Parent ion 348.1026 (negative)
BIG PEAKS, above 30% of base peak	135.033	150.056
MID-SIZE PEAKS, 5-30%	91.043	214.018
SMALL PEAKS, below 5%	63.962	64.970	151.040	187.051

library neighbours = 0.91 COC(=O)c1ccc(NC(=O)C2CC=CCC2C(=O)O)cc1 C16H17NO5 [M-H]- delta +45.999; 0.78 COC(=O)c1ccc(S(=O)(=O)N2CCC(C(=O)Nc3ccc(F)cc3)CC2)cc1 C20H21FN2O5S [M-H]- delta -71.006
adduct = [M-H]-
formula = C16H19N3O4S
fragments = 214.018 C8H8NO4S-; 91.043 C6H5N-
smiles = COC(=O)c1ccc(S(=O)(=O)NCc2cnn3c2CCCC3)cc1
instrument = Orbitrap ID-X
collision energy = NCE 60%
